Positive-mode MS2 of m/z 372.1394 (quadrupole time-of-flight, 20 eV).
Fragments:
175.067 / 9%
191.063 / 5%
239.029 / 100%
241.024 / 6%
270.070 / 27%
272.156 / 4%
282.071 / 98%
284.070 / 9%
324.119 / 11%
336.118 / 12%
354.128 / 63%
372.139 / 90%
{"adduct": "[M+H]+", "neutral_losses": "H2O (water) to 354.128", "formula": "C16H22FN3O4S", "smiles": "Cc1cnn(-c2ccc(S(=O)(=O)N(C)CC(C)(CO)CO)cc2F)c1", "name": "2-methyl-2-{[N-methyl-3-fluoro-4-(4-methyl-1H-pyrazol-1-yl)benzenesulfonamido]methyl}propane-1,3-diol"}
